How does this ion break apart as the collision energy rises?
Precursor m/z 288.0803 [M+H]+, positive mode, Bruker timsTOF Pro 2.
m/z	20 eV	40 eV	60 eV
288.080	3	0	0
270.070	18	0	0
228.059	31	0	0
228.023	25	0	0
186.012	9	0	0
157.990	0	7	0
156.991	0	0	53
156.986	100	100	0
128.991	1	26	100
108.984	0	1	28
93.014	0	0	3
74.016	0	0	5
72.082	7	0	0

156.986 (C7H3ClFO+) is most intense at low collision energy but is overtaken by 128.991 (C6H3ClF+) at high collision energy.
Question: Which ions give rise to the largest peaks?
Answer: 270.070 C13H14ClFNO2+, 228.059 C11H12ClFNO+, 228.023 C10H8ClFNO2+, 156.986 C7H3ClFO+, 128.991 C6H3ClF+, 108.984 C6H2Cl+
Question: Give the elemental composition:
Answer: C13H15ClFNO3
Question: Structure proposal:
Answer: O=C(O)CCN(C(=O)c1ccc(Cl)c(F)c1)C(C)C
